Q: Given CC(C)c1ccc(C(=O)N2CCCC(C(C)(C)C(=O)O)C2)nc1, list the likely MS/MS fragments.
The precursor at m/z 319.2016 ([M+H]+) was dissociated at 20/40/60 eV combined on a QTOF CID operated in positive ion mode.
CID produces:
77.0385 13 C6H5+
79.0542 2 C6H7+
80.0499 2 C5H6N+
91.0545 14 C7H7+
92.0516 5 C6H6N+
93.0703 23 C7H9+
103.0546 5 C8H7+
109.1017 6 C8H13+
118.0655 3 C8H8N+
120.0813 94 C8H10N+
147.0918 2 C9H11N2+
148.0763 20 C9H10NO+
165.1028 3 C9H13N2O+
177.1029 3 C10H13N2O+
191.1187 3 C11H15N2O+
273.1966 37 C17H25N2O+
301.1914 12 C18H25N2O2+
319.2024 100 C18H27N2O3+
Collision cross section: 178.2
